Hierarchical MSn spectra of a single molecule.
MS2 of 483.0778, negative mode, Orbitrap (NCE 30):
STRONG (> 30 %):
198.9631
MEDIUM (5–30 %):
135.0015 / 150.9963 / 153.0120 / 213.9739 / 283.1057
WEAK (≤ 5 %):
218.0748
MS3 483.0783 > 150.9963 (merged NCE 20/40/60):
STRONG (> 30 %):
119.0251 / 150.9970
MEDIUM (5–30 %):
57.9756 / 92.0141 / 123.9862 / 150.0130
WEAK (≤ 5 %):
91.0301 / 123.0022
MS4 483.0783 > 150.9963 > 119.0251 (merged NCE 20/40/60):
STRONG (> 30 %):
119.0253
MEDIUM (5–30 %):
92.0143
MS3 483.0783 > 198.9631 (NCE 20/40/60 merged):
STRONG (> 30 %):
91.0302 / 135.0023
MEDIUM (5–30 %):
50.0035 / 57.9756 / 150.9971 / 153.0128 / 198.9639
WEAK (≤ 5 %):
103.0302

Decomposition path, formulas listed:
C20H18F3N4O3S2- -(C14H15F3N2O)-> C6H3N2O2S2-
How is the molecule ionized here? [M-H]-
Neutral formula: C20H19F3N4O3S2
Compound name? 1-(2,1,3-benzothiadiazol-4-ylsulfonyl)-N-[3-(trifluoromethyl)benzyl]-4-piperidinecarboxamide
Translate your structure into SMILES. N(Cc1cccc(C(F)(F)F)c1)C(=O)C1CCN(S(=O)(=O)c2cccc3nsnc23)CC1
